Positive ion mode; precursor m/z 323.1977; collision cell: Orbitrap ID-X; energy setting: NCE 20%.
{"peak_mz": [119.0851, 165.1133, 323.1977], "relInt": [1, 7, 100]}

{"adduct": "[M+H]+", "candidate_formulas": "C18H22N6 (-0.5 ppm), C16H31ClO4 (-2.1 ppm), C15H31FN2S2 (-2.6 ppm), C15H28F2N2OS (+4.3 ppm); 13 CHNOPSFCl formulas within 5 ppm", "formula": "C18H22N6", "smiles": "CN(C)c1ccc(N2CCN(Cc3ccc(C#N)cc3)CC2)nn1", "name": "4-({4-[6-(dimethylamino)pyridazin-3-yl]piperazin-1-yl}methyl)benzonitrile"}
